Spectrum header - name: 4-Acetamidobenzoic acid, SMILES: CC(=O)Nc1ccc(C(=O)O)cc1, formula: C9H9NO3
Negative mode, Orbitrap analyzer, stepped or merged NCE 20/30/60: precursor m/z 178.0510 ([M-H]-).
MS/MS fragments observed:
41.003 | 4 = C2HO-
92.050 | 16 = C6H6N-
134.061 | 100 = C8H8NO-
178.051 | 16 = C9H8NO3-
